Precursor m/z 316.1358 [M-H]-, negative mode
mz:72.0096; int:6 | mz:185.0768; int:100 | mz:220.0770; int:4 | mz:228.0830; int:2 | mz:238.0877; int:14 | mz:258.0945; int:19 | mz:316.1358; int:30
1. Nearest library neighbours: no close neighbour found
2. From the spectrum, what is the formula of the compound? C18H20FNO3
3. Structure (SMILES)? N(C(=O)C(O)C(C)(C)O)C(c1ccccc1)c1ccc(F)cc1
4. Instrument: Bruker timsTOF Pro 2
5. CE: 20 eV
6. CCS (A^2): 175.4
